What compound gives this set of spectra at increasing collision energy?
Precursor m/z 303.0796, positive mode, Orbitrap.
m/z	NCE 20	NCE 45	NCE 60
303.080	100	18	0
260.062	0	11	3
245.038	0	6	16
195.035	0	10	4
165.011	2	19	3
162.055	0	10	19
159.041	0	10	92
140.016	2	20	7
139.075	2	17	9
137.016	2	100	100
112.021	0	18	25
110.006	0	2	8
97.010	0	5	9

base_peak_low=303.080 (C15H15N2O3S+); base_peak_high=137.016 (C6H5N2S+)
ADDUCT	[M+H]+
FRAGMENTS	260.062 C13H12N2O2S+, 245.038 C12H9N2O2S+, 165.011 C7H5N2OS+, 139.075 C8H11O2+, 137.016 C6H5N2S+
FORMULA	C15H14N2O3S
SMILES	COc1ccc(Nc2nc(-c3ccoc3)cs2)c(OC)c1
